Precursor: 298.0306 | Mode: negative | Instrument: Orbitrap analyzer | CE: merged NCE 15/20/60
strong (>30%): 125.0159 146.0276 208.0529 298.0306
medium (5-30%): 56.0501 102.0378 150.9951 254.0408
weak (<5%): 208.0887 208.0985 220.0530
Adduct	[M-H]-
Formula	C13H14ClNO3S
Smiles	O=C(Cc1ccc(Cl)cc1)NC1(C(=O)O)CCSC1
